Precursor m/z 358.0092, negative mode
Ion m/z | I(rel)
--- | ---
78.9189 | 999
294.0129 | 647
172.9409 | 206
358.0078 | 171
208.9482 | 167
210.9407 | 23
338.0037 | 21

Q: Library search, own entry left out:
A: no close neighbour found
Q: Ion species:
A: [M-H]-
Q: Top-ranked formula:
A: C14H15BrFNO4
Q: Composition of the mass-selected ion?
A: C14H14BrFNO4-
Q: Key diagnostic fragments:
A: 78.9189 = bromide
Q: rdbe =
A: 7
Q: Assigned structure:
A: O=C(O)CN(C(=O)c1cc(Br)ccc1F)C1CCOCC1
Q: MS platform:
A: Bruker timsTOF Pro 2
Q: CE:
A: stepped 20/40/60 eV
Q: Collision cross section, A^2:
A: 183.5
